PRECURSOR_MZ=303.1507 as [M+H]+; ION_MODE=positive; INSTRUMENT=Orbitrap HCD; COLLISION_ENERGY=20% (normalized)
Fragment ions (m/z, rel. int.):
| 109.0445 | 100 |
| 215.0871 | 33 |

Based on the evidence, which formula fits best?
C17H19FN2O2
Can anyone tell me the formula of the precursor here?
C17H20FN2O2+
Class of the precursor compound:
Organic acids and derivatives > Carboxylic acids and derivatives > Amino acids, peptides, and analogues
Which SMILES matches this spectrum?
C(N)(=O)C(C)NCc1ccc(OCc2ccccc2F)cc1
Common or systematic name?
Priralfinamide
